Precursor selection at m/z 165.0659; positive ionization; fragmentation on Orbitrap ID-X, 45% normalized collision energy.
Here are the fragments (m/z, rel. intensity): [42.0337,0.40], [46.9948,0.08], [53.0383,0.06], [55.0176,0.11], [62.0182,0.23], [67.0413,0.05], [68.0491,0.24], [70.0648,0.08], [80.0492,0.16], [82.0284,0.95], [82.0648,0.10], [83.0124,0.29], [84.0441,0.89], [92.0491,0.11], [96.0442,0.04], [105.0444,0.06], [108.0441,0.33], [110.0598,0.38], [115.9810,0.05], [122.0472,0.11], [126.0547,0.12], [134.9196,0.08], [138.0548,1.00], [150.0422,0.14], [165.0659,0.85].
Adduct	[M+H]+
Formula	C8H8N2O2
Rdbe	6
Np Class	Alkaloids / Nicotinic acid alkaloids
Name	Ricinine
Smiles	COc1ccn(C)c(=O)c1C#N
